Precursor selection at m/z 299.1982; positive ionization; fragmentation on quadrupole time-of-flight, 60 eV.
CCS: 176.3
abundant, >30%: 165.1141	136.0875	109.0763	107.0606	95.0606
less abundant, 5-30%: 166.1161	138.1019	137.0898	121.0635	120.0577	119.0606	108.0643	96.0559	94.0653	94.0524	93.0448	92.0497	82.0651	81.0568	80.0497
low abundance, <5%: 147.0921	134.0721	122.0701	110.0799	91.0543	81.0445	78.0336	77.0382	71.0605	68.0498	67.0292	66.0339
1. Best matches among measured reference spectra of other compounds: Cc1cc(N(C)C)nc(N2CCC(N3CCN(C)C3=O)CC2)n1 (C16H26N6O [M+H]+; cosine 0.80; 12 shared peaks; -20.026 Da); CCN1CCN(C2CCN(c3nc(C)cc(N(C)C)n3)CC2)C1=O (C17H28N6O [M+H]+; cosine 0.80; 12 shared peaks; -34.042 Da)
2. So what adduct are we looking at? [M+H]+
3. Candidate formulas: C16H22N6 (+1.1 ppm), C13H23FN6O (-2.7 ppm), C15H27ClN4 (-5.0 ppm); 15 CHNOPSFCl formulas within 10 ppm
4. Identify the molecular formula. C16H22N6
5. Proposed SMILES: Cc1cc(N(C)C)nc(N2CCc3c(ncn3C3CC3)C2)n1
6. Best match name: 2-{1-cyclopropyl-1H,4H,5H,6H,7H-imidazo[4,5-c]pyridin-5-yl}-N,N,6-trimethylpyrimidin-4-amine
